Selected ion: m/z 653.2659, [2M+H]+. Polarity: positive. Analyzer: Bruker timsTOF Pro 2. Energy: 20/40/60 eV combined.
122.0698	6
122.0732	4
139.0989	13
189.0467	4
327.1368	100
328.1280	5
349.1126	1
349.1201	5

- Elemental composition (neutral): C16H15FN6O
- Predicted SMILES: c1cc(F)ccc1-c1cc(C(=O)NCc2nnc3n2CCC3)n[nH]1
